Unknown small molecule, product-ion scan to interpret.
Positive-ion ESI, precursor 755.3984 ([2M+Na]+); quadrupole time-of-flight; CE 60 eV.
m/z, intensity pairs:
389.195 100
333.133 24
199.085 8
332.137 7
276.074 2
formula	C21H26N4O2
smiles	CC(C)(C)n1nc(C(=O)Nc2ccccc2C(=O)NC2CC2)cc1C1CC1
